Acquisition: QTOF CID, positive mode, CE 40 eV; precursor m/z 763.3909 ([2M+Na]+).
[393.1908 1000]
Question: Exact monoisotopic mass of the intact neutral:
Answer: 370.2005
Question: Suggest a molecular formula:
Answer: C20H26N4O3
